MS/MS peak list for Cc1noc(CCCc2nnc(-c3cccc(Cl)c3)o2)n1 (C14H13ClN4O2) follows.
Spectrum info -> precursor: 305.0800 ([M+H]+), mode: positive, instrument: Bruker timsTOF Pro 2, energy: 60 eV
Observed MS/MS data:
75.0237:11 111.0001:100 111.0557:7 117.0576:8 138.0112:17 153.0219:19 179.0377:4
CCS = 172.3
